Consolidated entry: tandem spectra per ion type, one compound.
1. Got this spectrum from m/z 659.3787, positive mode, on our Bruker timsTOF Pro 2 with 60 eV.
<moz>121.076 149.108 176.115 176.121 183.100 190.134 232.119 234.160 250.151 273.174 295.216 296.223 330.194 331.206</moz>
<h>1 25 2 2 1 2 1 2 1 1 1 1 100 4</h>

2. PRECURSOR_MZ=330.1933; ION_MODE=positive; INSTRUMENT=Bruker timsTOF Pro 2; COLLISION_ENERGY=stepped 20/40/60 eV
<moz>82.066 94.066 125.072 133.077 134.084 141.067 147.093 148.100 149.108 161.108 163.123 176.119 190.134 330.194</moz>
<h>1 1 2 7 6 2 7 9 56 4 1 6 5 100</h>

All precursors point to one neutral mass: 329.1857 from 659.3787 as [2M+H]+, 329.1860 from 330.1933 as [M+H]+.
Question: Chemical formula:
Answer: C17H23N5O2
Question: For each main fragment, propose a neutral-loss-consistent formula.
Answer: from the [2M+H]+ precursor, 330.194 C17H24N5O2+, 149.108 C9H13N2+
Question: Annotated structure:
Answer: Cn1c(C2CC2)nc2c1CCN(Cc1cc(=O)n(C)c(=O)n1C)C2
